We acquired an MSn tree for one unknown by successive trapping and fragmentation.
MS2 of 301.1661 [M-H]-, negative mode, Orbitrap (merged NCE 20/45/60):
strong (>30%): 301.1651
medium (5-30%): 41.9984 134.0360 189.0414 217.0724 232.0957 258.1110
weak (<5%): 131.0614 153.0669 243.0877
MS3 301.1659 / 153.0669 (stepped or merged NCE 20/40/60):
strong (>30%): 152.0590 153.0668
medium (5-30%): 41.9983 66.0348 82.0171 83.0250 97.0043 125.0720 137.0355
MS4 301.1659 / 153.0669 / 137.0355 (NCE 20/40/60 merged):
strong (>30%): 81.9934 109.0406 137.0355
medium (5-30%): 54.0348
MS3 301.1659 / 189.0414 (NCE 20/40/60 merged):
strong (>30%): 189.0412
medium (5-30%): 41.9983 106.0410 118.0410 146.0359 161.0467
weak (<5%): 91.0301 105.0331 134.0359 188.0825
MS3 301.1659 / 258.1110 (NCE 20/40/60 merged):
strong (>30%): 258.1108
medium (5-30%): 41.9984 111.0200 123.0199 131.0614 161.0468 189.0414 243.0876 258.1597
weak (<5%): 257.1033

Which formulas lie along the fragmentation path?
C16H21N4O2-, minus C9H12N2 gives C7H9N2O2-, minus CH4 gives C6H5N2O2-
C16H21N4O2-, minus C8H16 gives C8H5N4O2-
C16H21N4O2-, minus C3H7 gives C13H14N4O2-
{"formula": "C16H22N4O2", "class": "Organic acids and derivatives > Carboxylic acids and derivatives > Amino acids, peptides, and analogues", "smiles": "C=CC(C)(C)c1[nH]cnc1C=C1NC(=O)C(C(C)C)NC1=O", "name": "Aurantiamine"}
